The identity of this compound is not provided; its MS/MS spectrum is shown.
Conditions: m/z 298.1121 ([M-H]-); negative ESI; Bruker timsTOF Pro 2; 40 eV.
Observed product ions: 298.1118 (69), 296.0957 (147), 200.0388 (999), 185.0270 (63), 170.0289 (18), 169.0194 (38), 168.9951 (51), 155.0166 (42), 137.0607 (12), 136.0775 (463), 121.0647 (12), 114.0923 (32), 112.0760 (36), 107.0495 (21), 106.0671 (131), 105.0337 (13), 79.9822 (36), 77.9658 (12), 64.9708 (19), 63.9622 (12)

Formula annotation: C14H21NO4S
Proposed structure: COCc1cccc(S(=O)(=O)NC2CCC(CO)C2)c1
